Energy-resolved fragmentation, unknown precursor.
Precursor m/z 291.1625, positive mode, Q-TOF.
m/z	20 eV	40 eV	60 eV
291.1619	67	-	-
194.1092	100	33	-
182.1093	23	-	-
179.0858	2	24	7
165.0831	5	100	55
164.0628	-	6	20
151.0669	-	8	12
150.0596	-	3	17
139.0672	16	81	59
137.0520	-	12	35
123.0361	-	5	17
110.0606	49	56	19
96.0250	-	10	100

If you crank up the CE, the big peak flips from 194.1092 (C10H13FN3+) to 96.0250 (C5H3FN+).
{"adduct": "[M+H]+", "formula": "C15H19FN4O", "smiles": "Cc1nc(CN2CCN(c3ccc(F)cn3)CC2)oc1C", "name": "1-[(4,5-dimethyl-1,3-oxazol-2-yl)methyl]-4-(5-fluoropyridin-2-yl)piperazine"}
